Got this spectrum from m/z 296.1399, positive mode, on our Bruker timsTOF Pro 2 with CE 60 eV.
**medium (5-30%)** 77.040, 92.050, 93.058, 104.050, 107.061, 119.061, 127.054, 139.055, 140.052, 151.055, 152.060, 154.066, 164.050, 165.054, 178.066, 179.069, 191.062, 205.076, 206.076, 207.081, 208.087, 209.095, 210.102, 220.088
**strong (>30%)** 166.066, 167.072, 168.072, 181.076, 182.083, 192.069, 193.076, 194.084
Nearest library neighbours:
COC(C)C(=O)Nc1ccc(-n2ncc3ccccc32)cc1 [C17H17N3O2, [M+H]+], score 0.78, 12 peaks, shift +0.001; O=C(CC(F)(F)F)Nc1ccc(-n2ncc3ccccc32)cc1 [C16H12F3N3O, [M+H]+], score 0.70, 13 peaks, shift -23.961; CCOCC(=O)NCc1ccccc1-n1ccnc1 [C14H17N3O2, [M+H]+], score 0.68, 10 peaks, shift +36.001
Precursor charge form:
[M+H]+
Monoisotopic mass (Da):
295.1321
Candidate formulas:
C17H17N3O2 (+1.9 ppm), C12H23FNO4P (-7.6 ppm), C10H22N3O5P (+9.9 ppm); 23 CHNOPSFCl formulas within 10 ppm
Which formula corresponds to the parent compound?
C17H17N3O2
Which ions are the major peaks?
194.084 C13H10N2+; 193.076 C13H9N2+; 192.069 C13H8N2+
Structure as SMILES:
CCOCC(=O)Nc1ccc(-n2ncc3ccccc32)cc1
